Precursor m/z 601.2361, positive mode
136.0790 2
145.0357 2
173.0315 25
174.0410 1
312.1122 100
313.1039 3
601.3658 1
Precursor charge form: [2M+Na]+
Deduce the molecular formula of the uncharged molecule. C15H16FN3O2
What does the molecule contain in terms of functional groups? amide, benzene ring, aryl fluoride
Structural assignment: c1cccc(CN(C)C(=O)c2nc(C)c(C)[nH]c2=O)c1F
What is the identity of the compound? N-[(2-fluorophenyl)methyl]-N,5,6-trimethyl-3-oxo-3,4-dihydropyrazine-2-carboxamide
MS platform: Bruker timsTOF Pro 2
Energy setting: 40 eV
CCS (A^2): 245.2
